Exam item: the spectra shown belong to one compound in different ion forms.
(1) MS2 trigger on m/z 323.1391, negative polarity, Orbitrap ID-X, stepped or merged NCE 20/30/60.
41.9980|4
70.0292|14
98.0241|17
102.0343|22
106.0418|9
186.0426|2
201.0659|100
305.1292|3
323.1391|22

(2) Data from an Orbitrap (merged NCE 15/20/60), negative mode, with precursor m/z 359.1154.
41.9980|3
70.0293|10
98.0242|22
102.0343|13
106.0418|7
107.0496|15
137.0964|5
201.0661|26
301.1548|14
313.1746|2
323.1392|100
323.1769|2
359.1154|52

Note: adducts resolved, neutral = 324.1464 from 323.1391 as [M-H]-; 324.1460 from 359.1154 as [M+Cl]-.
formula	C19H20N2O3
fragments	from the [M+Cl]- precursor, 323.1392 C19H19N2O3-, 201.0661 C11H9N2O2-, 107.0496 C7H7O-, 102.0343 C7H4N-, 98.0242 C4H4NO2-
smiles	COc1ccc(CC(C)(O)CNC(=O)c2cccc(C#N)c2)cc1
